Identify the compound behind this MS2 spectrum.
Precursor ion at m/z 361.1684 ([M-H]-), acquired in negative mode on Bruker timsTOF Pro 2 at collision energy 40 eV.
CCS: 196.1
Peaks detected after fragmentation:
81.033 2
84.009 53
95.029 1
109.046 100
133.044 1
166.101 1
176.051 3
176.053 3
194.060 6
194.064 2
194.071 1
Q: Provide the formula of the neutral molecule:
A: C18H23FN4O3
Q: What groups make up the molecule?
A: alcohol; urea; benzene ring; pyrazole; aryl fluoride
Q: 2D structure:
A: O=C(NCC(O)Cc1cccc(F)c1)Nc1cnn(CC2CCCO2)c1
